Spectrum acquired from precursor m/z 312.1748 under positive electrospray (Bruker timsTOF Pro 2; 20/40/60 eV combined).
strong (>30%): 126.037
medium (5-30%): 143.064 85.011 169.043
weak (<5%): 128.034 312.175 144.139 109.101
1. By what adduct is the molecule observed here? [M+H]+
2. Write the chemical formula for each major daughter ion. 169.043 C7H9N2OS+; 144.139 C8H18NO+; 143.064 C6H11N2S+; 126.037 C6H8NS+
3. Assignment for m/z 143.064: C6H11N2S+
4. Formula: C15H25N3O2S
5. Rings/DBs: 5
6. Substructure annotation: urea, thiazole
7. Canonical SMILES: Cc1nc(C(C)NC(=O)NCC2CCOC2C(C)C)cs1
